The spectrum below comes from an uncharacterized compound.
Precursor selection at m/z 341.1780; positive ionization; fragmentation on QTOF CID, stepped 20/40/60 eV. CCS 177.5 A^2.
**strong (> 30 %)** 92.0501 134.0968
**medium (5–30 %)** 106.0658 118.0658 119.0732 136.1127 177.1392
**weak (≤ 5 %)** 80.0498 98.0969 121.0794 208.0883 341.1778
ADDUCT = [M+H]+
FORMULA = C19H21FN4O
SMILES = CC(C)C(c1cccnc1)N(C)Cc1nc(-c2ccc(F)cc2)no1
